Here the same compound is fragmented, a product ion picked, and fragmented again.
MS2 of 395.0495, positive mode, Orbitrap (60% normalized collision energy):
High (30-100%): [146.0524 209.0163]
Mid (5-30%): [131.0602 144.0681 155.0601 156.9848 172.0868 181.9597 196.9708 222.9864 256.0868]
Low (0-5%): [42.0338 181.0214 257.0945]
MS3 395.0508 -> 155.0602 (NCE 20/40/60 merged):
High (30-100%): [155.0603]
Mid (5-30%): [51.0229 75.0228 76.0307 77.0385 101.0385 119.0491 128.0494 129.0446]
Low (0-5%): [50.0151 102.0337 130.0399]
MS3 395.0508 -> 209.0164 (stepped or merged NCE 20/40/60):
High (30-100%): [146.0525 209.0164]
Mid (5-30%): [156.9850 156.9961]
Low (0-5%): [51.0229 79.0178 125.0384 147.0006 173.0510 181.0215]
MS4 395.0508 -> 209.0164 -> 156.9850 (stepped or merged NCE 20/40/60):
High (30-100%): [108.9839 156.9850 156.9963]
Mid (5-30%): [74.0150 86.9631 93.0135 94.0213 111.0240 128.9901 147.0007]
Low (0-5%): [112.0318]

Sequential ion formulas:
C19H16BrN4O+ -(C9H9BrN2O)-> C10H7N2+
adduct	[M+H]+
formula	C19H15BrN4O
smiles	CC(=O)N1N=C(c2ccc(Br)cc2)CC1c1ccc2nccnc2c1
